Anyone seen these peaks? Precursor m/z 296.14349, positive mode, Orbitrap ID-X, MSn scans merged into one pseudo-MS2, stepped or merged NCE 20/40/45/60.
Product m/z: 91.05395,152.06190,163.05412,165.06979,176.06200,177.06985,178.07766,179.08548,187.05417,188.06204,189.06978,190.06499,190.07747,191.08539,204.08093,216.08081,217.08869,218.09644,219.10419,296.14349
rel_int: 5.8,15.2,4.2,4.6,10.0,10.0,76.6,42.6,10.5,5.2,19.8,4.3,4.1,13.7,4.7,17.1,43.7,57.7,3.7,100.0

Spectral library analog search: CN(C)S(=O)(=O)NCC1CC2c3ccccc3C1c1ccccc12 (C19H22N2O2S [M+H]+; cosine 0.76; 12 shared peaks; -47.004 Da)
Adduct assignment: [M+H-H2O]+
Formula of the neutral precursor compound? C22H19NO
Can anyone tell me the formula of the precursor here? C22H18N+
What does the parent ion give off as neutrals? C6H6 (benzene) to 218.09644
Please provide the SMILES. c1cccc2c(CC(O)(c3ccccc3)c3ccccc3)c[nH]c12
